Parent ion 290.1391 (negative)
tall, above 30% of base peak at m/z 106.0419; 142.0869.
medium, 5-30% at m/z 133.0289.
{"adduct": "[M-H]-", "formula": "C16H21NO4", "fragments": "142.0869 C7H12NO2-; 133.0289 C8H5O2-; 106.0419 C7H6O-", "smiles": "COc1ccccc1CC(=O)N1CCC(CC(=O)O)CC1", "instrument": "Orbitrap ID-X", "collision_energy": "NCE 60%"}
